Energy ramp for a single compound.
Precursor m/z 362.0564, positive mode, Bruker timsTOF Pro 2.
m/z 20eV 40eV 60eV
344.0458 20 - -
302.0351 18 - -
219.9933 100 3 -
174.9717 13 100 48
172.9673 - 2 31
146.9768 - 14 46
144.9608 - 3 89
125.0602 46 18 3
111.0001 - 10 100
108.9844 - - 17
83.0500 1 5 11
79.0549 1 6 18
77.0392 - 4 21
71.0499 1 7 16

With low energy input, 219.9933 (C8H8Cl2NO2+) is the prominent product ion; with high energy input, 111.0001 (C6H4Cl+) is.
Precursor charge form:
[M+H]+
MS2 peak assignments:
344.0458 C15H16Cl2NO4+; 302.0351 C13H14Cl2NO3+; 219.9933 C8H8Cl2NO2+; 174.9717 C7H5Cl2O+; 146.9768 C6H5Cl2+; 144.9608 C6H3Cl2+; 125.0602 C7H9O2+; 111.0001 C6H4Cl+
So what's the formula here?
C15H17Cl2NO5
Putative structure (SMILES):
O=C(O)CC1(NC(=O)COc2ccc(Cl)cc2Cl)CCOCC1
